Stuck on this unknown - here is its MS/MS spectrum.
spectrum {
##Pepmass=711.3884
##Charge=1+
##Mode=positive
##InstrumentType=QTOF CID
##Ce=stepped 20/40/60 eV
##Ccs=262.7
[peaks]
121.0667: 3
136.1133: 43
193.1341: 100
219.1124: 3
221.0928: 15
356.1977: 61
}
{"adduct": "[2M+H]+", "formula": "C20H25N3O3", "smiles": "COc1cccc(CNC(=O)NCC(=O)Nc2c(C)cc(C)cc2C)c1"}
